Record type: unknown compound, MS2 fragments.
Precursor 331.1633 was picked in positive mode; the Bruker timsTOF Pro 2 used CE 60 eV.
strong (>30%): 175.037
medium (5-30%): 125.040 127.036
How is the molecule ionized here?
[M+H]+
From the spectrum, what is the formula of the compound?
C16H21F3N2O2
Putative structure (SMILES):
CC(C)Oc1ccc(CNC(=O)C2CCNC2)c(C(F)(F)F)c1
